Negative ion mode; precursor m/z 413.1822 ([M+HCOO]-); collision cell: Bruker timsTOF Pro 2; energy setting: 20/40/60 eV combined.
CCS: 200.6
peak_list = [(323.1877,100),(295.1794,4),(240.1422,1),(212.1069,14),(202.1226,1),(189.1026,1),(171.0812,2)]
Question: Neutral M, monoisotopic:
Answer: 368.1848
Question: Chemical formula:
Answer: C20H24N4O3
Question: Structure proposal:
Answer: Cc1ccc(C2CC2C(=O)N2CCCC(n3cc(C(=O)O)nn3)C2)cc1C
